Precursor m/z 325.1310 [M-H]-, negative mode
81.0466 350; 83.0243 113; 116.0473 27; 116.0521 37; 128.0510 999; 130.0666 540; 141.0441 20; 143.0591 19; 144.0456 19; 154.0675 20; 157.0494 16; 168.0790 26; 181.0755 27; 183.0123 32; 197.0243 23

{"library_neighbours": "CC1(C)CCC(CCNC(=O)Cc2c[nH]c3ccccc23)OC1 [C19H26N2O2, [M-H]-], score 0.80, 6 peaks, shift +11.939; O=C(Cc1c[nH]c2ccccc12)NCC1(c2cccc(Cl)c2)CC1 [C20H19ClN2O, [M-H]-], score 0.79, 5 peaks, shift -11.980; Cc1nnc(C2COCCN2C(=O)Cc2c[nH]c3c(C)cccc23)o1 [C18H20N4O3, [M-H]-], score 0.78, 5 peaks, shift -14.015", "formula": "C17H18N4O3", "fragments": "130.0666 C9H8N-, 128.0510 C9H6N-, 116.0521 C8H6N-, 83.0243 C3H3N2O-, 81.0466 C4H5N2-", "groups": "amide, benzene ring, indole, morpholine", "smiles": "Cc1nnc(C2COCCN2C(=O)Cc2c[nH]c3ccccc23)o1", "instrument": "Bruker timsTOF Pro 2", "collision_energy": "60 eV", "ccs": "173.8"}
